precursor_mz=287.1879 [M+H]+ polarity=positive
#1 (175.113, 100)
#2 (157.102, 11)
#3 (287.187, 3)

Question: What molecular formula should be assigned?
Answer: C16H22N4O
Question: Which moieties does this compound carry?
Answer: amide; benzene ring
Question: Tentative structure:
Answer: CC(NC(=O)c1ccccc1CC(C)(C)C)c1nc[nH]n1
Question: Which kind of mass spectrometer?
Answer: Bruker timsTOF Pro 2
Question: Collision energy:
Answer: 20 eV
